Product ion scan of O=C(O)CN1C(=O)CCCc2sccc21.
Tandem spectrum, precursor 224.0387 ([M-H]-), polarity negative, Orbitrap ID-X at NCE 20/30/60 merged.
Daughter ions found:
large [> 30 %]: m/z 83.9910	180.0482	224.0378
medium [5–30 %]: m/z 50.0034	69.0343	107.0500	146.0607
small [≤ 5 %]: m/z 41.0031	56.9802	58.9958	97.0117	124.0225	125.0429	136.0223	152.0534	165.0248	166.0327
